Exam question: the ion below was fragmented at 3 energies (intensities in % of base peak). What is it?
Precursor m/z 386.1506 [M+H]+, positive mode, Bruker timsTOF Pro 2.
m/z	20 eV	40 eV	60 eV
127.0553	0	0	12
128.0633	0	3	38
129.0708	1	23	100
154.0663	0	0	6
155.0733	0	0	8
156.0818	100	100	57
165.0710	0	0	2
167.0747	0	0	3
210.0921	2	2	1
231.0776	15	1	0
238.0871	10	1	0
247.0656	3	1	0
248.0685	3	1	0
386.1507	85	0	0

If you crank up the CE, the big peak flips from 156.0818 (C11H10N+) to 129.0708 (C10H9+).
{"fragments": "231.0776 C12H11N2O3+; 156.0818 C11H10N+; 129.0708 C10H9+; 128.0633 C10H8+; 127.0553 C10H7+", "formula": "C23H19N3O3", "smiles": "O=C1CN(C(=O)C2CC(=O)N(c3cccc4ccccc34)C2)c2ccccc2N1", "name": "4-[1-(naphthalen-1-yl)-5-oxopyrrolidine-3-carbonyl]-1,2,3,4-tetrahydroquinoxalin-2-one"}
